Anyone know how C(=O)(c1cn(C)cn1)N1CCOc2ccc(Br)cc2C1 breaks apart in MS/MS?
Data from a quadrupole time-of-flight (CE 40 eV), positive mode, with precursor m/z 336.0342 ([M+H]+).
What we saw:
{"mz_array": [109.0403, 152.0826, 108.0562, 81.0460], "intensity_array": [1000, 386, 253, 21], "ion": ["C5H5N2O+", "C7H10N3O+", "C5H6N3+", "C4H5N2+"]}
CCS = 167.2
